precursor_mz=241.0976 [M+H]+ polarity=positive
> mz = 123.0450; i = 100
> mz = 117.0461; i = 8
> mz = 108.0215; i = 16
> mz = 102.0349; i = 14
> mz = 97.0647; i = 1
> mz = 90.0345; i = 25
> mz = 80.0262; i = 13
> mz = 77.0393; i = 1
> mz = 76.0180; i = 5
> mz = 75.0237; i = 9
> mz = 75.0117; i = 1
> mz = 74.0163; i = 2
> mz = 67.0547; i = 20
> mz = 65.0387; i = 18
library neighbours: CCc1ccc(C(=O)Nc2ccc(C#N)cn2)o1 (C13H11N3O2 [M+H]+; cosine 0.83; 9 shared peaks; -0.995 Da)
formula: C14H12N2O2
fragments: 123.0450 C7H7O2+, 90.0345 C6H4N+, 67.0547 C5H7+
smiles: CCc1ccc(C(=O)Nc2ccc(C#N)cc2)o1
instrument: Bruker timsTOF Pro 2
collision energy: 60 eV
ccs: 160.5
